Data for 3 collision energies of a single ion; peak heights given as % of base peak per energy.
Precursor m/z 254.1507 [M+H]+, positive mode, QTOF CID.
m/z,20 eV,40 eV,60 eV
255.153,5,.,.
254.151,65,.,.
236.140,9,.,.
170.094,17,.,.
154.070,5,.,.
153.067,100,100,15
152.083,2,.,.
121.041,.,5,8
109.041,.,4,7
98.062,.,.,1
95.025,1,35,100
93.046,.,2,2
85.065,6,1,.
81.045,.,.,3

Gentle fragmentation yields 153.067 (C7H9N2O2+) as the main ion, while stronger fragmentation makes 95.025 (C4H3N2O+) the main ion.
FRAGMENTS: 170.094 C7H12N3O2+; 153.067 C7H9N2O2+; 95.025 C4H3N2O+
FORMULA: C12H19N3O3
SMILES: COCCn1ccc(C(=O)NCC2CCCO2)n1
